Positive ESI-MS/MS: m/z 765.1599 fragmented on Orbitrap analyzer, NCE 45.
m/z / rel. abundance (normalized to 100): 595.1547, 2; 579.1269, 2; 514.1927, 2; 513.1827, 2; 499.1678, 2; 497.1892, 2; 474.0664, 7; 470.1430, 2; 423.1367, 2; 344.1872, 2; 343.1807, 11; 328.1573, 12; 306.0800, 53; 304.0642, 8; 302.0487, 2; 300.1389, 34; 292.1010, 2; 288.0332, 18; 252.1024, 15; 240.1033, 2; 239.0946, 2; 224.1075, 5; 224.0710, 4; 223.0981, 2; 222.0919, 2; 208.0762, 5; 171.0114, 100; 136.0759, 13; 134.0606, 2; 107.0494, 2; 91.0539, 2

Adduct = [M]+
Precursor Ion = C37H37N2O10S3+
Fragments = 474.0664 C22H20NO7S2+; 306.0800 C15H16NO4S+; 304.0642 C15H14NO4S+; 171.0114 C7H7O3S+
Formula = C37H37N2O10S3+
Class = Benzene and substituted derivatives / Phenylmethylamines
Groups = phenol; aniline nitrogen; sulfonic acid; benzene ring
Smiles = C(c1cccc(S(=O)(=O)O)c1)N(CC)c1ccc(C(=C2C=CC(=[N+](CC)Cc3cccc(S(=O)(=O)O)c3)C=C2)c2ccc(O)cc2S(=O)(=O)O)cc1
